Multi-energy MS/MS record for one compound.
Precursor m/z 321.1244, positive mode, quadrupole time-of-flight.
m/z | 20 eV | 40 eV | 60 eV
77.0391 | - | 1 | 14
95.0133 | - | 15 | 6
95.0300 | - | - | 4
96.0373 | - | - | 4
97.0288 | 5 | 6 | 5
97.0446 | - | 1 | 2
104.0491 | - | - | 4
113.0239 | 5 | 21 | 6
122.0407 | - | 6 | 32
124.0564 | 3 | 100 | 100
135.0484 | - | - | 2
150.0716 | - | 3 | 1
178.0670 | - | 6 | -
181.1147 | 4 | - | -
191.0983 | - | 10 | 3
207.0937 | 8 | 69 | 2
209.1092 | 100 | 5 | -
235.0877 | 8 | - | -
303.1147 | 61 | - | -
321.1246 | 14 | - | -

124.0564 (C7H7FN+) becomes the base peak at high energy, while 209.1092 (C11H14FN2O+) holds that role at low energy.
1. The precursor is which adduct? [M+H]+
2. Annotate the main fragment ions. 303.1147 C16H16FN2O3+; 209.1092 C11H14FN2O+; 207.0937 C11H12FN2O+; 124.0564 C7H7FN+; 122.0407 C7H5FN+; 77.0391 C6H5+
3. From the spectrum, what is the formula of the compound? C16H17FN2O4
4. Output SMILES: CN(C(=O)C1(C(=O)O)CC1)C1CCN(c2ccccc2F)C1=O
